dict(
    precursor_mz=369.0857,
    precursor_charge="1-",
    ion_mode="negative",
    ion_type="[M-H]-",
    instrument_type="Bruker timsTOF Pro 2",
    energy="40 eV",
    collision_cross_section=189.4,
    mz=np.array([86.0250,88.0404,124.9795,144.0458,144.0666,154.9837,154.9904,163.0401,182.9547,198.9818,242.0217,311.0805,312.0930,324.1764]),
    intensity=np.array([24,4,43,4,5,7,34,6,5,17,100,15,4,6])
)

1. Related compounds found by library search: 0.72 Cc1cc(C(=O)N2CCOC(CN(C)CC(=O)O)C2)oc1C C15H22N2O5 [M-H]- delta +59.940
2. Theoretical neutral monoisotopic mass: 370.0932
3. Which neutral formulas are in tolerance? C11H15F4N6O2P (-0.1 ppm), C16H19ClN2O6 (-0.5 ppm), C12H12F2N8O4 (-5.4 ppm); 143 CHNOPSFCl formulas within 10 ppm
4. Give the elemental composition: C16H19ClN2O6
5. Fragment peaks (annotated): 242.0217 C10H9ClNO4-; 154.9904 C7H4ClO2-; 124.9795 C6H2ClO-
6. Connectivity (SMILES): C1CN(C(=O)c2cc(Cl)c3c(c2)OCO3)CC(CN(C)CC(=O)O)O1
